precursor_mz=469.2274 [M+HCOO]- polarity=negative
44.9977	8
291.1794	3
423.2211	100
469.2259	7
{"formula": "C19H36O10", "fragments": "423.2211 C19H35O10-, 291.1794 C14H27O6-, 44.9977 CHO2-", "np_class": "Fatty acids / Fatty acyl glycosides / Fatty acyl glycosides of mono- and disaccharides", "name": "(2R,3R,4S,5S,6R)-2-octoxy-6-[[(2S,3R,4S,5R)-3,4,5-trihydroxyoxan-2-yl]oxymethyl]oxane-3,4,5-triol", "smiles": "CCCCCCCCOC1OC(COC2OCC(O)C(O)C2O)C(O)C(O)C1O", "main_genus": "Rhodiola", "instrument": "Orbitrap ID-X", "collision_energy": "NCE 15%"}
